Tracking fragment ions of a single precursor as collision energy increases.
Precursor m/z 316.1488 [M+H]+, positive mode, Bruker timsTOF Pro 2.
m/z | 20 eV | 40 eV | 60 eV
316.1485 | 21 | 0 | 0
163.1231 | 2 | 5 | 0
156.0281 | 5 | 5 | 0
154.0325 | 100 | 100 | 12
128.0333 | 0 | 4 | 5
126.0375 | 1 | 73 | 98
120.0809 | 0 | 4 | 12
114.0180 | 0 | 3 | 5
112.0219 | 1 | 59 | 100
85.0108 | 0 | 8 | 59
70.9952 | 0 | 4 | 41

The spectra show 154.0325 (C7H8NOS+) as the strongest signal at low energy, with 112.0219 (C5H6NS+) taking its place at high energy.
Fragmentation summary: 154.0325 C7H8NOS+, 126.0375 C6H8NS+, 120.0809 C8H10N+, 112.0219 C5H6NS+. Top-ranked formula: C17H21N3OS. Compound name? 3-(2-methyl-1,3-thiazol-4-yl)-1-(4-phenylpiperazin-1-yl)propan-1-one. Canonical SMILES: c1ccccc1N1CCN(C(=O)CCc2csc(C)n2)CC1.
